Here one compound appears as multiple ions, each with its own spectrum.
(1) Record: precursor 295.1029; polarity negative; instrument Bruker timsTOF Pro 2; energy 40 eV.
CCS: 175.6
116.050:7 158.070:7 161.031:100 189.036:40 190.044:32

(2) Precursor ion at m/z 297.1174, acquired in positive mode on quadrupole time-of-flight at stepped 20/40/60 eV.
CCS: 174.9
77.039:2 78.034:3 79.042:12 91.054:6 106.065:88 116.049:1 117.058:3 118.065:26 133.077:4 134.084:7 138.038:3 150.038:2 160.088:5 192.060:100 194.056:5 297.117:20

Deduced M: 296.1102 from 295.1029 as [M-H]-, 296.1101 from 297.1174 as [M+H]+.
Which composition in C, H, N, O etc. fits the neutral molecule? C16H16N4S. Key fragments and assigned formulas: from the [M-H]- precursor, 190.044 C9H8N3S-; 189.036 C9H7N3S-; 158.070 C9H8N3-. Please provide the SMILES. Cc1ccc(-c2nnc(SC(C)c3cccnc3)[nH]2)cc1. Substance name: 3-(1-{[5-(4-methylphenyl)-4H-1,2,4-triazol-3-yl]sulfanyl}ethyl)pyridine.
